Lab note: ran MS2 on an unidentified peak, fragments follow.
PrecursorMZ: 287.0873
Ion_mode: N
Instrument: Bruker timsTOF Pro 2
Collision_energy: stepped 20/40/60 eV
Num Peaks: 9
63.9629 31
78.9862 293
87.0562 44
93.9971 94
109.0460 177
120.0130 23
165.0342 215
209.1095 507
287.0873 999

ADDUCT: [M-H]-
FRAGMENTS: 209.1095 C11H14FN2O-; 165.0342 C4H9N2O3S-; 109.0460 C7H6F-; 93.9971 CH4NO2S-; 87.0562 C3H7N2O-; 78.9862 CH3O2S-; 63.9629 O2S-
FORMULA: C12H17FN2O3S
GROUPS: amide; sulfonamide; benzene ring; aryl fluoride
SMILES: CC(NS(C)(=O)=O)C(=O)NCCc1ccc(F)cc1
